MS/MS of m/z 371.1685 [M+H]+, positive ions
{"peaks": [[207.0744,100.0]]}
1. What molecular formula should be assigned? C17H21F3N4O2
2. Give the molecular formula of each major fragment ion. 207.0744 C8H10F3N2O+
3. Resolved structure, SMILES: Cc1nn(C)c(OCC(F)(F)F)c1CN1CCC(Oc2cccnc2)C1
4. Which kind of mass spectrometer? Bruker timsTOF Pro 2
5. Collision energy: 20 eV
6. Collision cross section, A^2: 181.3
